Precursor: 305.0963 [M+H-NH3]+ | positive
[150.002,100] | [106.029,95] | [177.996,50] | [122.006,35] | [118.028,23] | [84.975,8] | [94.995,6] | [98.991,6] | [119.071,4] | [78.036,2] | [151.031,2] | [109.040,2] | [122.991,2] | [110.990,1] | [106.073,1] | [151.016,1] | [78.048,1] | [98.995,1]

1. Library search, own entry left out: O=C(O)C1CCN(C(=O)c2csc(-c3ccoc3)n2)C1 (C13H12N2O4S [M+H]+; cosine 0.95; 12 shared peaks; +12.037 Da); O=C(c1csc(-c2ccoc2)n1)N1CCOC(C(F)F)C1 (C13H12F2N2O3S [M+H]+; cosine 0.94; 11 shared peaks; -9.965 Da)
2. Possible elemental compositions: C23H15NO (+0.6 ppm), C15H19N3O3S (+2.7 ppm), C10H20ClN7OS (+5.3 ppm), C12H20F5NOS (-9.4 ppm); 52 CHNOPSFCl formulas within 10 ppm
3. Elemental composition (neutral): C15H19N3O3S
4. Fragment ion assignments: 177.996 C8H4NO2S+; 150.002 C7H4NOS+; 122.006 C6H4NS+
5. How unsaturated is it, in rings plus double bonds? 8
6. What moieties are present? amide, furan, thiazole
7. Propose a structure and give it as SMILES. o1ccc(-c2nc(C(=O)NC(CC)(C(N)=O)C(C)C)cs2)c1
8. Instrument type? Bruker timsTOF Pro 2
9. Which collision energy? 60 eV
10. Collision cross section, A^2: 173.6
